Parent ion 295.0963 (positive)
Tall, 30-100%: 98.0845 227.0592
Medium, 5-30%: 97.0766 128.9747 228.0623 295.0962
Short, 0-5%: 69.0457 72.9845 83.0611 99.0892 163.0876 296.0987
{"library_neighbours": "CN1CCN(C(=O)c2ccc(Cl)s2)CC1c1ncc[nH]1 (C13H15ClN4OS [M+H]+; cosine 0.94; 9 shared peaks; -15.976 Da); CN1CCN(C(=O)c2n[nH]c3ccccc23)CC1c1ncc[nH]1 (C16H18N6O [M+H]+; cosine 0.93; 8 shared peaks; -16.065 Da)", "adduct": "[M+H]+", "neutral_mass": "294.0884", "candidate_formulas": "C9H16FN4O4P (-1.0 ppm), C13H15ClN4O2 (+2.3 ppm), C12H15N4O3P (+2.9 ppm); 47 CHNOPSFCl formulas within 10 ppm", "formula": "C13H15ClN4O2", "rdbe": "8", "smiles": "c1(C2CN(C(=O)c3ccc(Cl)o3)CCN2C)ncc[nH]1", "name": "4-(5-chlorofuran-2-carbonyl)-2-(1H-imidazol-2-yl)-1-methylpiperazine", "instrument": "Bruker timsTOF Pro 2", "collision_energy": "20/40/60 eV combined", "ccs": "163.7"}
